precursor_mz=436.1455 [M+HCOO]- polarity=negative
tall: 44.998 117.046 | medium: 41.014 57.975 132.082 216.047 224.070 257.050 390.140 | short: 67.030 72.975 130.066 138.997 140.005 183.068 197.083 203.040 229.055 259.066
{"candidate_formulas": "C21H21N5OS (+1.6 ppm), C18H28ClFNO3P (-1.6 ppm), C14H25ClF3N3O4 (-3.3 ppm), C20H25NO5S (+5.0 ppm); 55 CHNOPSFCl formulas within 5 ppm", "formula": "C21H21N5OS", "fragments": "390.140 C21H20N5OS-; 257.050 C12H9N4OS-; 216.047 C10H8N4S-; 132.082 C9H10N-; 57.975 CNS-", "neutral_losses": "CH2O2 (formic acid from the adduct) to 390.140", "smiles": "O=C(CSc1nnc2n1CCN2c1ccccc1)N1CCCc2ccccc21", "instrument": "Orbitrap ID-X, MSn scans merged into one pseudo-MS2", "collision_energy": "stepped or merged NCE 15/20/40/60"}
